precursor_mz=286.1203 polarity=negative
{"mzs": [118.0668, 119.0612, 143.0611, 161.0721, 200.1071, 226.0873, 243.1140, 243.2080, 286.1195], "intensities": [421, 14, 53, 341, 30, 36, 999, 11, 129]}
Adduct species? [M-H]-. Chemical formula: C15H17N3O3. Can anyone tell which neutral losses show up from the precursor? CHNO (isocyanic acid) to 243.1140. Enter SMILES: CC1CC1C(=O)Nc1ccc(C2CC(=O)NC(=O)N2)cc1. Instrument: Bruker timsTOF Pro 2. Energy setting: stepped 20/40/60 eV. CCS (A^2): 175.0.
